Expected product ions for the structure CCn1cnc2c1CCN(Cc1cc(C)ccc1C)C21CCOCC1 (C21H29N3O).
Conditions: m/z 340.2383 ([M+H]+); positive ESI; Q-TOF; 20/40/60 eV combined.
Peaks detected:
91.0548: 108 C7H7+ | 108.0814: 52 C7H10N+ | 117.0703: 29 C9H9+ | 119.0859: 822 C9H11+ | 123.0923: 29 C7H11N2+ | 135.0922: 43 C8H11N2+ | 163.1234: 525 C10H15N2+ | 175.1232: 27 C11H15N2+ | 193.1340: 1000 C11H17N2O+ | 282.1968: 23 C18H24N3+ | 312.2078: 30 C19H26N3O+ | 340.2391: 623 C21H30N3O+
Ion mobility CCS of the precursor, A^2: 184.8
